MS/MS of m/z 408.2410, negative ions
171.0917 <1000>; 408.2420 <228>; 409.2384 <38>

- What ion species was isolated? [M-H]-
- what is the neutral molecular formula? C23H31N5O2
- Which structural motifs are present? amide; tertiary amine; benzene ring; piperidine; pyrrolidine; pyrazole
- Propose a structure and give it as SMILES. n1c(C)cc(C)n1-c1ccc(C(=O)NC2CC3CCC(C2)N3CC(=O)N(C)C)cc1
- Which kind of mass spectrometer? Bruker timsTOF Pro 2
- Which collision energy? 40 eV
- CCS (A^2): 218.1
